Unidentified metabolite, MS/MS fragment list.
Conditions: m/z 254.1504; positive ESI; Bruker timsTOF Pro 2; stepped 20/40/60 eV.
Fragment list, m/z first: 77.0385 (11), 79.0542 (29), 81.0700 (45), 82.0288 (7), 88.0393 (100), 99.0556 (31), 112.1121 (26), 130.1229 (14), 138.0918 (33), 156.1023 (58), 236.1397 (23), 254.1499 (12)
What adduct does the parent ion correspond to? [M+H]+. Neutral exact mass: 253.1426. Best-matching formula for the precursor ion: C12H20N3O3+. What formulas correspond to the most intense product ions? 236.1397 C12H18N3O2+; 156.1023 C8H14NO2+; 138.0918 C8H12NO+; 130.1229 C7H16NO+; 112.1121 C7H14N+; 99.0556 C4H7N2O+; 81.0700 C6H9+; 79.0542 C6H7+. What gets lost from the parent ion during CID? H2O (water) to 236.1397. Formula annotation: C12H19N3O3. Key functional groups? alcohol; urea. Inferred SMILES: N(C)(CC1CCCC1O)C(=O)NCc1ccon1. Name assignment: 3-[(2-hydroxycyclopentyl)methyl]-3-methyl-1-[(1,2-oxazol-3-yl)methyl]urea.
